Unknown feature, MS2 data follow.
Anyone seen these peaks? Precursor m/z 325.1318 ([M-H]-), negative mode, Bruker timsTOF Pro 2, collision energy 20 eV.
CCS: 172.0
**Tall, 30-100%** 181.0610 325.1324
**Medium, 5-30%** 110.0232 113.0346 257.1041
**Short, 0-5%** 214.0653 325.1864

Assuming [M-H]-, what neutral mass results? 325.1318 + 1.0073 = 326.1391 Da.
The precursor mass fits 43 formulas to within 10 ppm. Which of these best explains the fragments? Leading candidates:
C11H24Cl2N6O +0.6 ppm, 100%
C15H23N2O4P -1.4 ppm, 100%
C17H18N4O3 +3.6 ppm, 99%
Result: C17H18N4O3 (+3.6 ppm, RDBE 11). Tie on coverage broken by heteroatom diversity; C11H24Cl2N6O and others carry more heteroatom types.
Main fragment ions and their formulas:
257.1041 C13H13N4O2-, loss of C4H4O
181.0610 C8H9N2O3-, loss of C9H8N2
113.0346 C4H5N2O2-, loss of C13H12N2O
110.0232 C5H4NO2-, loss of C12H13N3O
Rough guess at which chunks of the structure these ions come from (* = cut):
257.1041 *C(=O)NCCC(=O)NCCc1cn2ccccc2n1
181.0610 *NC(=O)CCNC(=O)c1ccco1
113.0346 *NC(=O)CCNC(*)=O
110.0232 *NC(=O)c1ccco1
Output: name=3-[(furan-2-yl)formamido]-N-(2-{imidazo[1,2-a]pyridin-2-yl}ethyl)propanamide; formula=C17H18N4O3; smiles=O=C(CCNC(=O)c1ccco1)NCCc1cn2ccccc2n1
